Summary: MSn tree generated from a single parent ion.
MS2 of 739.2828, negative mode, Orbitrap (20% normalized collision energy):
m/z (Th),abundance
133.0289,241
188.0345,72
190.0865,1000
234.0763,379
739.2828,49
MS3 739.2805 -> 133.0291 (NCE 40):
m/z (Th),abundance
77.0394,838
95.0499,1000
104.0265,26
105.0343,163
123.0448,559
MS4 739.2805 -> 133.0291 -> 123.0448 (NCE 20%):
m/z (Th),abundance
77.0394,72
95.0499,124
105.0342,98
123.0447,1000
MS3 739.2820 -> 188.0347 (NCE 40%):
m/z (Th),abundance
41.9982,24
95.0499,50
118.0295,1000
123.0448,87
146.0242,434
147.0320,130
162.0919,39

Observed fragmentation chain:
C37H47N4O8S2- -(C29H42N4O6S2)-> C8H5O2-
Adduct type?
[M-H]-
Which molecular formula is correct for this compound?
C37H48N4O8S2
What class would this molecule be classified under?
Carboxylic acids and derivatives / Amino acids, peptides, and analogues
Give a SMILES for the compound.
CCCCC1(CCCC)CN(c2ccccc2)c2cc(SC)c(OCC(=O)NC(C(=O)NC(CC)C(=O)O)c3ccc(O)cc3)cc2S(=O)(=O)N1
Assigned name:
Odevixibat
